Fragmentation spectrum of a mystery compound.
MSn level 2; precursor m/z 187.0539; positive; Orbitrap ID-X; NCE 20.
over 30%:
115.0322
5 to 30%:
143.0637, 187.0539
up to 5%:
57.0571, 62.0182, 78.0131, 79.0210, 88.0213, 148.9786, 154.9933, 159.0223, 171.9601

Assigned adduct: [M+H]+. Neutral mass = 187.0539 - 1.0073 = 186.0466 Da.
Only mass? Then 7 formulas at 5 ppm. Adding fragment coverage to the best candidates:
C7H7F5 -0.9 ppm, 2%
C7H10N2O2S +1.7 ppm, 97%
C15H6 -1.8 ppm, 2%
C4H11FN2O3S -4.4 ppm, 9%
C5H12FO4P +4.8 ppm, 88%
Scoring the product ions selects C7H10N2O2S (mass error +1.7 ppm, RDBE 4).
MS2 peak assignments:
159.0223 C5H7N2O2S+, loss of ethylene (C2H4)
143.0637 C6H11N2S+, loss of carbon dioxide (CO2)
115.0322 C4H7N2S+, loss of C3H4O2
Substructures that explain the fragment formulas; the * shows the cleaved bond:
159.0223 *OC(=O)n1ccn(C)c1=S
115.0322 *n1ccn(C)c1=S
Solution: Carbimazole (C7H10N2O2S), SMILES CCOC(=O)n1ccn(C)c1=S.
Assigned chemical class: Imidazoles
